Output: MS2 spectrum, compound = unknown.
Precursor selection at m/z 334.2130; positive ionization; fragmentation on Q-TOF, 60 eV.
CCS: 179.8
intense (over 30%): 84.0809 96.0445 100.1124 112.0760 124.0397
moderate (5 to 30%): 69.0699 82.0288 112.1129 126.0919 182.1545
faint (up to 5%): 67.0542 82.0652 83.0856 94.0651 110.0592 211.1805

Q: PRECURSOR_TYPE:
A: [M+H]+
Q: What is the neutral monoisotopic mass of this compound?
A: 333.2052
Q: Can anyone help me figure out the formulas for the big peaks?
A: 124.0397 C6H6NO2+, 112.0760 C6H10NO+, 100.1124 C6H14N+, 96.0445 C5H6NO+, 84.0809 C5H10N+
Q: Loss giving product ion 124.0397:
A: C12H22N2O
Q: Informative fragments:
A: 84.0809 = tetrahydropyridinium (piperidine type)
Q: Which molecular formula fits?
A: C18H27N3O3
Q: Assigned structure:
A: Cc1cc(CC(=O)N2CCCC(C(=O)N3CCC(C)CC3)C2)no1
